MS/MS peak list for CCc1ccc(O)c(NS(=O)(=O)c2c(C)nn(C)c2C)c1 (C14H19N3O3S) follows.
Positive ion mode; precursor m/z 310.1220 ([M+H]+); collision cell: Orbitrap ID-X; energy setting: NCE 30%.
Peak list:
56.0495 (2)
108.0807 (4) "C7H10N+"
110.0838 (9) "C6H10N2+"
111.0916 (12) "C6H11N2+"
136.0757 (59) "C8H10NO+"
137.0835 (22) "C8H11NO+"
173.0381 (7) "C6H9N2O2S+"
175.0536 (100) "C6H11N2O2S+"
310.1220 (6) "C14H20N3O3S+"
